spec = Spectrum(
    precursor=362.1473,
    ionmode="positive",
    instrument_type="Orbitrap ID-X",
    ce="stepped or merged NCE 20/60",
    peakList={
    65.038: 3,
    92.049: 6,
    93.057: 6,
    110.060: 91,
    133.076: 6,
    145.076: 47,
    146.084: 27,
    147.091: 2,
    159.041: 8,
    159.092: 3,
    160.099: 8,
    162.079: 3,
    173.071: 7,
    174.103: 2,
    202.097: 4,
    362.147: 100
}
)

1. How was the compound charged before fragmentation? [M+H]+
2. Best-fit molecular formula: C19H18F3N3O
3. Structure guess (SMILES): Cc1ccn2c(C(=O)N(C)Cc3cccc(C(F)(F)F)c3)c(C)nc2c1
